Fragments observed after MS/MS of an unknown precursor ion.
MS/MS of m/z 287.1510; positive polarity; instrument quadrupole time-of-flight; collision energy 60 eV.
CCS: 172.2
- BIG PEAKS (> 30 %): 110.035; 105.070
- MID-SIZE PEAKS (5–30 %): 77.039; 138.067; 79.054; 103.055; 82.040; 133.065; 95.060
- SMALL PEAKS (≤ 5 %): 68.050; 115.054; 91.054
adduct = [M+H]+
neutral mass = 286.1430
precursor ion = C15H19N4O2+
diagnostic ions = 91.054 = benzyl/tropylium, 77.039 = phenyl
formula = C15H18N4O2
rdbe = 9
groups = urea, benzene ring, pyrazole
name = 1-(3,4-dihydro-2H-1-benzopyran-4-yl)-3-(1-ethyl-1H-pyrazol-4-yl)urea
smiles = c12ccccc1OCCC2NC(=O)Nc1cnn(CC)c1
